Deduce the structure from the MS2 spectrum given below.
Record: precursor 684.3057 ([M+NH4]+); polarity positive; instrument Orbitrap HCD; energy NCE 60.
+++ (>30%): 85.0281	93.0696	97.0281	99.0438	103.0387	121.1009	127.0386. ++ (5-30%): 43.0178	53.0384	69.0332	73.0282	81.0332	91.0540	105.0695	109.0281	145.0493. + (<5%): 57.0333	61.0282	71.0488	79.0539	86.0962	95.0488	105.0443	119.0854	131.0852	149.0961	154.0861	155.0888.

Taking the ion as [M+NH4]+, the neutral mass is 684.3057 - 18.0338 = 666.2719 Da.
Even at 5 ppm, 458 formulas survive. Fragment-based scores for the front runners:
C36H39N6O5P -0.1 ppm, 100%
C26H38N10O11 -0.4 ppm, 100%
C29H46O17 -2.4 ppm, 99%
Candidate C29H46O17 preferred (-2.4 ppm, RDBE 7); candidates such as C26H38N10O11 achieve the same coverage only with more heteroatom kinds.
MS2 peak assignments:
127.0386 C6H7O3+, loss of C23H43NO14
121.1009 C9H13+, loss of C20H37NO17
109.0281 C6H5O2+, loss of C23H45NO15
103.0387 C4H7O3+, loss of C25H43NO14
99.0438 C5H7O2+, loss of C24H43NO15
97.0281 C5H5O2+, loss of C24H45NO15
93.0696 C7H9+, loss of C22H41NO17
85.0281 C4H5O2+, loss of C25H45NO15
81.0332 C5H5O+, loss of C24H45NO16
Match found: C29H46O17 / C1(O)C(O)C(CO)OC(OC2C(COC(=O)CC(C)(O)CC(=O)O)OC(OC(C)(C=C)CCC=C(C)C(=O)OC)C(O)C2O)C1O
